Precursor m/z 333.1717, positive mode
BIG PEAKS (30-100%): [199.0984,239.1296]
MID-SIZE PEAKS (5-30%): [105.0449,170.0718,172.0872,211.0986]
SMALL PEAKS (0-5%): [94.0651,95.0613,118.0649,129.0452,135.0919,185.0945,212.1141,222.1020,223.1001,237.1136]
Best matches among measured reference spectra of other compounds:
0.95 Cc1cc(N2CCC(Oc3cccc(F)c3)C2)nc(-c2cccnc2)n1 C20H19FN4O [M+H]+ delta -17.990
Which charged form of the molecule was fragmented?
[M+H]+
Neutral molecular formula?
C20H20N4O
Major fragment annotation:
239.1296 C14H15N4+; 199.0984 C11H11N4+; 170.0718 C10H8N3+
Degree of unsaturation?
13
Structure, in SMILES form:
Cc1cc(N2CCC(Oc3ccccc3)C2)nc(-c2cccnc2)n1
Which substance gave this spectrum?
4-methyl-6-[(3R)-3-phenoxypyrrolidin-1-yl]-2-(pyridin-3-yl)pyrimidine
Which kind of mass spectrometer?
Bruker timsTOF Pro 2
Energy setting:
60 eV
CCS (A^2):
187.0
